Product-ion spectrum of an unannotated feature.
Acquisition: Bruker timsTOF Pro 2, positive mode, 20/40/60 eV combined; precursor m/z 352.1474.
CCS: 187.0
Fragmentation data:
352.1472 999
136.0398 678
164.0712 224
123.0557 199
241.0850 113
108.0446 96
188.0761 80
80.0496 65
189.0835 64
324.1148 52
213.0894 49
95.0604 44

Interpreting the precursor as [M+H]+ gives M = 352.1474 - 1.0073, i.e. 351.1401 Da.
Tolerance 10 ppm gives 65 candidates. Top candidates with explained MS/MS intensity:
C17H19F2N3O3 +1.9 ppm, 100%
C14H24Cl2FN5 +2.4 ppm, 100%
C13H18FN9S +3.2 ppm, 100%
C20H18FN3O2 +5.2 ppm, 100%
Peak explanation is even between C17H19F2N3O3 and C14H24Cl2FN5. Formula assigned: C17H19F2N3O3 (+1.9 ppm, RDBE 9).
The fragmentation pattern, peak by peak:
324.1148 C15H16F2N3O3+, loss of ethylene (C2H4)
189.0835 C8H11F2N2O+, loss of C9H9NO2
188.0761 C8H10F2N2O+, loss of C9H10NO2
164.0712 C9H10NO2+, loss of C8H10F2N2O
136.0398 C7H6NO2+, loss of C10H14F2N2O
123.0557 C6H7N2O+, loss of C11H13F2NO2
108.0446 C6H6NO+, loss of C11H14F2N2O2
95.0604 C5H7N2+, loss of C12H13F2NO3
80.0496 C5H6N+, loss of C12H14F2N2O3
Annotation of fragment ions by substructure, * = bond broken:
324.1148 *Oc1nc(C)ccc1C(=O)NCc1ccnc(OCC(F)F)c1
189.0835 *NCc1ccnc(OCC(F)F)c1
188.0761 *NCc1ccnc(OCC(F)F)c1
164.0712 *C(=O)c1ccc(C)nc1OCC
What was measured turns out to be CCOc1nc(C)ccc1C(=O)NCc1ccnc(OCC(F)F)c1, i.e. C17H19F2N3O3.
